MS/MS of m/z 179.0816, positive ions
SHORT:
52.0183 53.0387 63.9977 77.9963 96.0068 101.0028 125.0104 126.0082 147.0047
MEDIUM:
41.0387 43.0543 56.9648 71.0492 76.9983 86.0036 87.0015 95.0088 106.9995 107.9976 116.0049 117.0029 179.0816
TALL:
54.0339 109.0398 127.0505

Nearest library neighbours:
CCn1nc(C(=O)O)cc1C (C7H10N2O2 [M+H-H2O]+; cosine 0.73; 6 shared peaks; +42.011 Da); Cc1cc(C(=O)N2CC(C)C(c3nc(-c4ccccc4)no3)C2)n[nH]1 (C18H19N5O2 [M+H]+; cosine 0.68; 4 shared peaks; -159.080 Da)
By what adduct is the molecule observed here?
[M+H-H2O]+
Molecular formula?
C9H12N2O3
Determine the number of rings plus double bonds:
5
Annotation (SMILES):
Cn1nc(C(=O)O)cc1C1CCCO1
MS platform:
Orbitrap ID-X
Collision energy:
stepped or merged NCE 20/45/60
